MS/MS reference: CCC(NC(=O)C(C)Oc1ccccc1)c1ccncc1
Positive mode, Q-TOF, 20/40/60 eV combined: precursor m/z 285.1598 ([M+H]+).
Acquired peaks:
Large (30-100%): [285.1604 107.0715 106.0653]
Medium (5-30%): [135.0920 79.0413 80.0491 192.1262 121.0753]
CCS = 174.8
